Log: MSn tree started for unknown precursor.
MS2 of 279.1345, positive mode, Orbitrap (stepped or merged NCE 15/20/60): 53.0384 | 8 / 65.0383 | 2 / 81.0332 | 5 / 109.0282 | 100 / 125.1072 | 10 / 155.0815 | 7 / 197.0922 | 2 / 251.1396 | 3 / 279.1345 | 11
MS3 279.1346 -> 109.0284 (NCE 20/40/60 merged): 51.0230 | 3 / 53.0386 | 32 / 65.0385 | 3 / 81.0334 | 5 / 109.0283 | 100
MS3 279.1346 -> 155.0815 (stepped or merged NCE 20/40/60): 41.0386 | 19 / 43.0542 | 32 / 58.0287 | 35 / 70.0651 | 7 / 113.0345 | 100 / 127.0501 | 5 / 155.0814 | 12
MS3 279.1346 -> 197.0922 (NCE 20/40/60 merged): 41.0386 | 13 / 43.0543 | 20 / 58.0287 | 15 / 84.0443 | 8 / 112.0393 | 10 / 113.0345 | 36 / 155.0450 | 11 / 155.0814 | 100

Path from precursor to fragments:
C14H19N2O4+ -(C8H14N2O2)-> C6H5O2+
C14H19N2O4+ -(C7H8O2)-> C7H11N2O2+
C14H19N2O4+ -(C5H6O)-> C9H13N2O3+
adduct	[M+H]+
formula	C14H18N2O4
smiles	CCCN(C(=O)c1occc1C)C1CC(=O)N(C)C1=O
